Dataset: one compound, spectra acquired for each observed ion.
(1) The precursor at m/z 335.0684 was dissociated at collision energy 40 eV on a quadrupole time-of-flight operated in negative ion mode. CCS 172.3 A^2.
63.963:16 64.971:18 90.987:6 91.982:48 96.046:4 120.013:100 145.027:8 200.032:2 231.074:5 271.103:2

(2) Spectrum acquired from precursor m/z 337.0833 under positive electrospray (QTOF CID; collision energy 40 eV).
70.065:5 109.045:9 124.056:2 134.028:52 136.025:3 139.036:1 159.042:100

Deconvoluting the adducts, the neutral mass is 336.0757 from 335.0684 as [M-H]-; 336.0760 from 337.0833 as [M+H]+.
- Based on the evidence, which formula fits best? C13H15F3N2O3S
- Peak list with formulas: from the [M+H]+ precursor, 159.042 C8H6F3+, 134.028 C4H8NO2S+, 109.045 C7H6F+, 70.065 C4H8N+
- Best-matching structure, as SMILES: c1(CNC(=O)CN2CCCS2(=O)=O)ccc(C(F)(F)F)cc1
